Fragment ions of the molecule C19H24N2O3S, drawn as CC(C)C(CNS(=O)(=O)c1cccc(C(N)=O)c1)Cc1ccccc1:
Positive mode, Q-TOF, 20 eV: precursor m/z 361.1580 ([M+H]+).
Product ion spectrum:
high, > 30 %: m/z 91.054,105.070,201.034
mid, 5–30 %: m/z 119.086,184.007,203.031,361.158
low, ≤ 5 %: m/z 120.045,161.133,344.132
